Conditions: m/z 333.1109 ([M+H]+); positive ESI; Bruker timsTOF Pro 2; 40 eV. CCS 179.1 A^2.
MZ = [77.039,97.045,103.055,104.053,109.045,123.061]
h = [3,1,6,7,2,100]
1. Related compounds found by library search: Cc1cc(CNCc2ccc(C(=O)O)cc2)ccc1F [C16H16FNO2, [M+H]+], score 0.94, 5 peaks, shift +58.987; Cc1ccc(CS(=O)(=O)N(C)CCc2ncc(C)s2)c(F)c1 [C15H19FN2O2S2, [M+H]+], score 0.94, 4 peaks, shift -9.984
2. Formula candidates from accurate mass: C11H22FO8P (0.0 ppm), C14H21FN2O2S2 (+2.3 ppm), C11H20ClF3N4S (-3.9 ppm); 78 CHNOPSFCl formulas within 10 ppm
3. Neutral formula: C14H21FN2O2S2
4. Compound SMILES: Cc1ccc(F)cc1CNCCS(=O)(=O)N1CCSCC1
5. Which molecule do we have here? [(5-fluoro-2-methylphenyl)methyl][2-(thiomorpholine-4-sulfonyl)ethyl]amine
